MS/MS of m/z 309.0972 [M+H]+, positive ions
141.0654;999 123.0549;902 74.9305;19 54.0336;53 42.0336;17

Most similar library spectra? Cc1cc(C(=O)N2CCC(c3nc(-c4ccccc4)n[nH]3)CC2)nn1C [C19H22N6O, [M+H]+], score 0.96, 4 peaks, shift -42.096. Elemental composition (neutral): C11H12F4N4O2. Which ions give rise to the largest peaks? 123.0549 C6H7N2O+, 54.0336 C3H4N+. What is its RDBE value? 6. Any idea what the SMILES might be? Cc1cc(C(=O)N2N=C(C(F)F)CC2(O)C(F)F)nn1C. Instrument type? Orbitrap ID-X. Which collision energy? 60% (normalized).
